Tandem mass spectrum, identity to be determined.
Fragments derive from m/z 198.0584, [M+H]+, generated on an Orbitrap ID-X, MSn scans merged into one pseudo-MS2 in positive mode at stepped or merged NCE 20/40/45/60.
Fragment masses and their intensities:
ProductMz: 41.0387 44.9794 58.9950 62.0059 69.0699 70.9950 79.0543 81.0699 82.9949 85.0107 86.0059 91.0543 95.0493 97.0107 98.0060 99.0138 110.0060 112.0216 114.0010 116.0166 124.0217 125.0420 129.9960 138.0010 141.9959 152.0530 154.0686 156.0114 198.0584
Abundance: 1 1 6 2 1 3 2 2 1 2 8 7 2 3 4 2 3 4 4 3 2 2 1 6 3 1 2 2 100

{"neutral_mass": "197.0510", "precursor_ion": "C9H12NO2S+", "fragments": "141.9959 C5H4NO2S+; 138.0010 C6H4NOS+; 116.0166 C4H6NOS+; 114.0010 C4H4NOS+; 112.0216 C5H6NS+; 98.0060 C4H4NS+; 86.0059 C3H4NS+", "formula": "C9H11NO2S", "rdbe": "5", "groups": "carboxylic acid; thiazole", "smiles": "O=C(O)c1scnc1C1CCCC1"}
